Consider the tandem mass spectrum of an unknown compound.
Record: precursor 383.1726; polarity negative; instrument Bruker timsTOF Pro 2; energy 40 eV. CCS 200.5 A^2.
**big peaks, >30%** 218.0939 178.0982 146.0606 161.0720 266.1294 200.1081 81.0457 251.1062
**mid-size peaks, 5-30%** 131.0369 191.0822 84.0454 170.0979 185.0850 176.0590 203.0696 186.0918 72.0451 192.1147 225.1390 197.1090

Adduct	[M-H]-
Precursor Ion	C20H23N4O4-
Formula	C20H24N4O4
Groups	carboxylic acid; amide; lactam; benzene ring; pyrazole
Smiles	c1(C2C(C(=O)N(C)Cc3ccc(C(=O)O)cc3)CCC(=O)N2C)cnn(C)c1
